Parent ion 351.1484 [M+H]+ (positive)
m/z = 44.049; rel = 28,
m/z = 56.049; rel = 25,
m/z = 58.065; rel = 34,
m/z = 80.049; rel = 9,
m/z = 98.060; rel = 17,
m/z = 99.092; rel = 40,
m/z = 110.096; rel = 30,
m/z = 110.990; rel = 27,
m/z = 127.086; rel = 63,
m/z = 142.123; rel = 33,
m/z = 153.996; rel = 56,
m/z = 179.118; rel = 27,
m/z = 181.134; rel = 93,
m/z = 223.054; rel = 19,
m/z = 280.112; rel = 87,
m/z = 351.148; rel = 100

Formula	C16H22N4O3S
Fragments	280.112 C13H18N3O2S+; 181.134 C10H17N2O+; 153.996 C6H4NO2S+; 142.123 C8H16NO+; 127.086 C6H11N2O+; 110.096 C7H12N+; 99.092 C5H11N2+; 58.065 C3H8N+
Rdbe	8
Smiles	CN1CCC(N2CCC(NC(=O)c3ccc(C(N)=O)s3)CC2)C1=O
Instrument	Orbitrap ID-X, MSn scans merged into one pseudo-MS2
Collision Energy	merged NCE 20/30/40/60
